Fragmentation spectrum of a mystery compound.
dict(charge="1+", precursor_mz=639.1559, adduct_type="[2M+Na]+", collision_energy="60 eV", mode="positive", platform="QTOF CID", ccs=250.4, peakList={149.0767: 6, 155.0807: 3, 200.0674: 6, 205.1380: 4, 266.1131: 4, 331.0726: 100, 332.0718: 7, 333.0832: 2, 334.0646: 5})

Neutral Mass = 308.0831
Precursor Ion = C28H32N4NaO8S2+
Fragments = 331.0726 C14H16N2NaO4S+
Formula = C14H16N2O4S
Rdbe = 8
Groups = methoxy, sulfonamide, benzene ring
Smiles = COc1cccc(-c2cnc(CN3CCCS3(=O)=O)o2)c1
Name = 2-{[5-(3-methoxyphenyl)-1,3-oxazol-2-yl]methyl}-1lambda6,2-thiazolidine-1,1-dione
